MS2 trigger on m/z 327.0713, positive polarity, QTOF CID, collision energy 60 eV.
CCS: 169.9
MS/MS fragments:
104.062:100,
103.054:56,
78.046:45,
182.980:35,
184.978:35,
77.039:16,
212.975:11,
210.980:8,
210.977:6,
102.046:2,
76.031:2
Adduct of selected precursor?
[M+H]+
Formula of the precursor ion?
C14H20BrN2O2+
Annotated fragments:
182.980 C8H8Br+; 104.062 C8H8+; 103.054 C8H7+
Note: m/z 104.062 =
C8H8+
Elemental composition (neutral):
C14H19BrN2O2
Which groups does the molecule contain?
amide; benzene ring; aryl bromide
Tentative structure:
Cc1cc(C(=O)NCC(C)(C)C(N)=O)c(C)cc1Br
Name:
3-[(4-bromo-2,5-dimethylphenyl)formamido]-2,2-dimethylpropanamide
